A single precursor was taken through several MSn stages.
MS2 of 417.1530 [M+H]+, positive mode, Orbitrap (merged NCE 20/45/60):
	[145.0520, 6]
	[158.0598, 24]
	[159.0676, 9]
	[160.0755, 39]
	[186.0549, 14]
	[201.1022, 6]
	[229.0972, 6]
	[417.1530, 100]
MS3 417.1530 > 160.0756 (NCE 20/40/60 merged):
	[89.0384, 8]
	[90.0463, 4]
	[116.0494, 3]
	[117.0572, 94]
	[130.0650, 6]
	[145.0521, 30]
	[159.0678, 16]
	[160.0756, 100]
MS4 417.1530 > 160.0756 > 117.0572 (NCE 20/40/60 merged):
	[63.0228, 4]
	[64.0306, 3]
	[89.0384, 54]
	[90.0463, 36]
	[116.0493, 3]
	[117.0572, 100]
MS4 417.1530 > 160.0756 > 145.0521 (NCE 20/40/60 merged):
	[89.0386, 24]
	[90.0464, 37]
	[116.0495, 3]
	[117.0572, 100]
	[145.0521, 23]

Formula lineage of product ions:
C21H20F3N4O2+ -(C11H10F3N3O)-> C10H10NO+ -(C2H3O)-> C8H7N+
C21H20F3N4O2+ -(C11H10F3N3O)-> C10H10NO+ -(CH3)-> C9H7NO+
{"formula": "C21H19F3N4O2", "smiles": "COc1ccc2nccc(C(=O)N3CCN(c4ccc(C(F)(F)F)cn4)CC3)c2c1"}
